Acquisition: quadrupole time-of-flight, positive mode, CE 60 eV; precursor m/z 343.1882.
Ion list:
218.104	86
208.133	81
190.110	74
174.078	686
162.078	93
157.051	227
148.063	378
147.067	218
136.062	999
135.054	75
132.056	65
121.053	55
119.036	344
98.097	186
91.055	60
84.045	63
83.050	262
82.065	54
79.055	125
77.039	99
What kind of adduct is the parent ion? [M+H]+. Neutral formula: C17H22N6O2. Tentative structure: Nc1ncnc2c1ncn2CC1CCC(C(=O)N(C2CC2)C2CC2)O1.
